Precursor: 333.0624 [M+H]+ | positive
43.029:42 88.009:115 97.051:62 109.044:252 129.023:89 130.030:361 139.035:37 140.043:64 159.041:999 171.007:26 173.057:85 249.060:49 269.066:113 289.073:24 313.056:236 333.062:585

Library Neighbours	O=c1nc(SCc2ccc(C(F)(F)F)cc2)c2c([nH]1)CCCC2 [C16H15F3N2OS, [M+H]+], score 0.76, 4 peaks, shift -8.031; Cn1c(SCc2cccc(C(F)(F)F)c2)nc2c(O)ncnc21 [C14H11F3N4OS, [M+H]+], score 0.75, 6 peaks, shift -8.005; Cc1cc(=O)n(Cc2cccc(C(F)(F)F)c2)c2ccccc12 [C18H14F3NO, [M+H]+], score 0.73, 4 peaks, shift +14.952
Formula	C12H11F3N4O2S
Fragments	313.056 C12H11F2N4O2S+; 269.066 C11H11F2N4S+; 249.060 C11H10FN4S+; 159.041 C8H6F3+; 139.035 C8H5F2+; 129.023 C3H5N4S+; 109.044 C7H6F+; 97.051 C3H5N4+
Smiles	COC(=O)Nc1nc(SCc2cccc(C(F)(F)F)c2)n[nH]1
Instrument	Orbitrap ID-X
Collision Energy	NCE 20/30/60 merged
